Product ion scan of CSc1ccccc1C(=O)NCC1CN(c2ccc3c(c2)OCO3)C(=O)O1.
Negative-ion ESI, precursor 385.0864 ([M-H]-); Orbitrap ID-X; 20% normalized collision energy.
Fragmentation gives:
> 136.040 100 "C7H6NO2-"
> 162.038 19 "C9H8NS-"
> 166.033 7 "C8H8NOS-"
> 341.096 44 "C18H17N2O3S-"
